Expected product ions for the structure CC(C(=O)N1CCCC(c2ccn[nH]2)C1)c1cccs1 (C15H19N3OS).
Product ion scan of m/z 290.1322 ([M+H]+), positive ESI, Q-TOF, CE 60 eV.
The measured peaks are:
major (over 30%): 111.0269 | moderate (5 to 30%): 77.0397; 81.0456; 83.0615; 123.0924; 135.0922 | minor (up to 5%): 67.0553; 70.0660; 85.0116; 107.0610; 121.0764; 150.1035; 152.1193
Ion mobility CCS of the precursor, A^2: 161.2
